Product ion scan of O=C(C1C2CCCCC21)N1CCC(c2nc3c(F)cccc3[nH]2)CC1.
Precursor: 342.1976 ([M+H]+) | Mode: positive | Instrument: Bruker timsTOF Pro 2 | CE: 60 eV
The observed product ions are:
-----
203.099[100]
95.086[67]
79.055[38]
137.052[35]
220.125[33]
125.052[22]
93.070[21]
77.040[20]
82.066[20]
81.034[19]
218.109[18]
175.068[17]
188.075[15]
123.081[15]
177.083[11]
174.060[9]
187.067[9]
94.066[9]
81.071[9]
201.083[7]
-----
Ion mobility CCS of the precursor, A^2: 181.8
